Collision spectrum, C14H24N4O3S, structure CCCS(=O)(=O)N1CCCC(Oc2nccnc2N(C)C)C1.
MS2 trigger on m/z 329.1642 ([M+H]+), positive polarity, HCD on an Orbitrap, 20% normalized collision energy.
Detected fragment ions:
# Mass | height % | assignment
329.1638 | 100 | C14H25N4O3S+
190.0894 | 91 | C8H16NO2S+
140.0816 | 19 | C6H10N3O+
136.0425 | 11 | C4H10NO2S+
84.0806 | 11 | C5H10N+
148.0424 | 3 | C5H10NO2S+
